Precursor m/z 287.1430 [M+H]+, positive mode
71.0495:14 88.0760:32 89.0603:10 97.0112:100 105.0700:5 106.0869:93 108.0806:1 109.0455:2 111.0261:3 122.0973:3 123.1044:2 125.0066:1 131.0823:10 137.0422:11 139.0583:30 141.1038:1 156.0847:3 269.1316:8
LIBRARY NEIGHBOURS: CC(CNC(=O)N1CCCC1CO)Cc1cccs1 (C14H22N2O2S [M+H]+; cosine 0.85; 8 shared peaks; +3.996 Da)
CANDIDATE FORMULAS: C11H16F2N6O (+1.3 ppm), C13H22N2O3S (+2.1 ppm), C15H23ClO3 (+7.5 ppm), C13H19FN2O4 (+9.9 ppm); 27 CHNOPSFCl formulas within 10 ppm
FORMULA: C13H22N2O3S
RDBE: 4
SMILES: CC(CNC(=O)NC(C)(CO)CO)Cc1cccs1
INSTRUMENT: Bruker timsTOF Pro 2
COLLISION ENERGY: 40 eV
CCS: 163.9
